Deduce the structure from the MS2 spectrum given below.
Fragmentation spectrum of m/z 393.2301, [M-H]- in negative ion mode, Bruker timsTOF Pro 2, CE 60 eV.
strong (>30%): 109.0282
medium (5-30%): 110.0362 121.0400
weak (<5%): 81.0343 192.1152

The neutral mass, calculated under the [M-H]- assumption, is 393.2301 + 1.0073 = 394.2374 Da.
formula_candidates=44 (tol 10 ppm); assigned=C23H30N4O2; error=+1.3 ppm; rdbe=11
Product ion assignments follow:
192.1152 C10H14N3O-, loss of C13H15NO
121.0400 C6H5N2O-, loss of C17H24N2O
110.0362 C4H4N3O-, loss of C19H25NO
Result: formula C23H30N4O2, SMILES O=C(NCc1ccccc1)C1CCN(c2cncc(OCC3CCCC3)n2)CC1
